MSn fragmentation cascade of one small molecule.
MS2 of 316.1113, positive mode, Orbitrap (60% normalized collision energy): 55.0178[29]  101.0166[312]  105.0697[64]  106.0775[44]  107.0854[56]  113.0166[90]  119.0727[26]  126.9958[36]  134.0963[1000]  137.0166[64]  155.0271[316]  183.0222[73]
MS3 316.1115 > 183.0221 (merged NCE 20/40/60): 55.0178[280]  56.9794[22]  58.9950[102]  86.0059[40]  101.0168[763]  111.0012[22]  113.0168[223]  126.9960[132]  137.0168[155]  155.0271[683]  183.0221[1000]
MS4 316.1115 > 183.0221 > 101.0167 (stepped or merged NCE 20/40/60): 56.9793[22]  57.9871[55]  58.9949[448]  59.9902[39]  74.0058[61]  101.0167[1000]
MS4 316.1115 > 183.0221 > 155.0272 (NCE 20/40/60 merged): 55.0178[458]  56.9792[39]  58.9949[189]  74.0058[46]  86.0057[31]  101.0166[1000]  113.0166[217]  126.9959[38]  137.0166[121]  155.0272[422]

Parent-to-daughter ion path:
C16H18N3O2S+ -(C9H11N)-> C7H7N2O2S+ -(C4H2O2)-> C3H5N2S+
C16H18N3O2S+ -(C9H11N)-> C7H7N2O2S+ -(CO)-> C6H7N2OS+
{"adduct": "[M+H]+", "formula": "C16H17N3O2S", "smiles": "Cc1cc(C)cc(N2CC(C(=O)Nc3nccs3)CC2=O)c1"}
